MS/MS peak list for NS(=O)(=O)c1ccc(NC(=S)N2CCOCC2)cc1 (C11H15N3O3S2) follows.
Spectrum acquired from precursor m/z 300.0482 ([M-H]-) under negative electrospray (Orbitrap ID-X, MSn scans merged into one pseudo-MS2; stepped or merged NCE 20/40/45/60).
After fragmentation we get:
57.9755 [38] "CNS-"
63.9623 [5] "O2S-"
77.9654 [12] "NO2S-"
78.9732 [24] "HNO2S-"
79.9811 [4] "H2NO2S-"
91.0428 [7] "C6H5N-"
115.0302 [5]
117.0458 [58]
149.0178 [56] "C7H5N2S-"
171.0231 [15] "C6H7N2O2S-"
212.9795 [86] "C7H5N2O2S2-"
300.0480 [100] "C11H14N3O3S2-"
